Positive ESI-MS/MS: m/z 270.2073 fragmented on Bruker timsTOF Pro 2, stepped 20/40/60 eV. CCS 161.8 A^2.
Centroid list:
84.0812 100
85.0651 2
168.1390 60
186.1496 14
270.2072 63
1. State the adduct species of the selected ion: [M+H]+
2. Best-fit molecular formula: C15H27NO3
3. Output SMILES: CC(C)CC(=O)N1CCC(OCC2CCCO2)CC1
